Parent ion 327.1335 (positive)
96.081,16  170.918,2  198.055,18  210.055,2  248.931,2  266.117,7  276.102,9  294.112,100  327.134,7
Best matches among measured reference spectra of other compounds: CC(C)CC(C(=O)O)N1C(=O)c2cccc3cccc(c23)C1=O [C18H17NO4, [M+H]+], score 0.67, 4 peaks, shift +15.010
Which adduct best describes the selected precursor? [M+H]+
Neutral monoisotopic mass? 326.1267
Formula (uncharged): C18H18N2O4
Annotate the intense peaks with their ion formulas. 294.112 C18H16NO3+, 276.102 C18H14NO2+, 266.117 C17H16NO2+, 198.055 C12H8NO2+, 96.081 C6H10N+
Identify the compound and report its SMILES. ONC(=O)CCCCCN1C(=O)c2cccc3cccc(c23)C1=O
Molecule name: scriptaid
Instrument: Orbitrap ID-X
Which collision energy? 15% (normalized)
